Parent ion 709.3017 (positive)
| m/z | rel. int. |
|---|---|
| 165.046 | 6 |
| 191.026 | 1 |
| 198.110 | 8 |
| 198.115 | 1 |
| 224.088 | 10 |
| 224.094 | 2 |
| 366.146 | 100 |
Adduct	[2M+Na]+
Formula	C15H25N3O4S
Smiles	Cc1csc(C(C)NC(=O)NCC2(OCCO)CCOCC2)n1
Instrument	Bruker timsTOF Pro 2
Collision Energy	60 eV
Ccs	255.9
